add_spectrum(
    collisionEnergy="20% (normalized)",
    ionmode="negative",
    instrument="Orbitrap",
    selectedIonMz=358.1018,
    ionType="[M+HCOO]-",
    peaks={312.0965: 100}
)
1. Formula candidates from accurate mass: C13H25Cl2NOS (+0.7 ppm), C14H14F3N3O2 (-0.7 ppm), C9H20N3O7P (-0.9 ppm); 25 CHNOPSFCl formulas within 5 ppm
2. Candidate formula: C14H14F3N3O2
3. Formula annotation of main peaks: 312.0965 C14H13F3N3O2-
4. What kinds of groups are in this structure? benzene ring, pyrimidine, trifluoromethyl
5. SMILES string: Cn1c(NCc2cccc(C(F)(F)F)c2)cc(=O)n(C)c1=O
